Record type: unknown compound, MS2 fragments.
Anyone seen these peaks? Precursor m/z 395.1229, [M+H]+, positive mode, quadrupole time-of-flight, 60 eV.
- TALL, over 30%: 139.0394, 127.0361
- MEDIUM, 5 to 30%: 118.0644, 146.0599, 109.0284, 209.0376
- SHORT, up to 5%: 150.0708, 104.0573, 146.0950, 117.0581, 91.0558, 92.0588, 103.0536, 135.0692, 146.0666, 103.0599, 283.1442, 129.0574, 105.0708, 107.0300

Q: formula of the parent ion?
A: C19H21F2N2O3S+
Q: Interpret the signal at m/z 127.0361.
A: C7H5F2+
Q: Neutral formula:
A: C19H20F2N2O3S
Q: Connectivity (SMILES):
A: c1c(F)ccc(C(NS(=O)(=O)c2ccc3c(c2)C(=O)NCC3)C(C)C)c1F
